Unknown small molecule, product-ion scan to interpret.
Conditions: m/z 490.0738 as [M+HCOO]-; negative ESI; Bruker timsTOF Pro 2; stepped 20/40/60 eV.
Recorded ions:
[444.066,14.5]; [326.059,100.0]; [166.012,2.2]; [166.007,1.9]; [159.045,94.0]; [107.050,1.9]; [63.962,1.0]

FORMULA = C22H20ClNO5S
SMILES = Cc1ccc2c(=O)cc(C(=O)N(Cc3ccccc3Cl)C3CCS(=O)(=O)C3)oc2c1
NAME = N-[(2-chlorophenyl)methyl]-N-(1,1-dioxo-1lambda6-thiolan-3-yl)-7-methyl-4-oxo-4H-chromene-2-carboxamide
